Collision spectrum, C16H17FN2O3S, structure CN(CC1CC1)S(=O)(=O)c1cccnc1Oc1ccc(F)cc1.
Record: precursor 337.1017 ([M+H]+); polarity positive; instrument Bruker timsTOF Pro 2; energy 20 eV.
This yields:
big peaks, above 30% of base peak	252.0133 [C11H7FNO3S+], 283.0557 [C12H12FN2O3S+], 337.1029 [C16H18FN2O3S+]
mid-size peaks, 5-30%	84.0813 [C5H10N+], 126.0016, 188.0515 [C11H7FNO+], 254.0249, 295.0554 [C13H12FN2O3S+]
Ion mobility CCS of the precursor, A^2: 176.6
